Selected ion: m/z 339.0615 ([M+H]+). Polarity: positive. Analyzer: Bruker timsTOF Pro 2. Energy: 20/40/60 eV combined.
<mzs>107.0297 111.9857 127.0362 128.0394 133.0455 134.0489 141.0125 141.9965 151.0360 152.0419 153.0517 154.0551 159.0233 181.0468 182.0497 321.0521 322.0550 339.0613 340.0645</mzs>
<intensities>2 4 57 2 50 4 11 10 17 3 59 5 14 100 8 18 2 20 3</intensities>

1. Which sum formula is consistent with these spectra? C15H12F2N2O3S
2. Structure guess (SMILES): O=C(O)c1csc(CNC(=O)C2CC2c2cc(F)ccc2F)n1
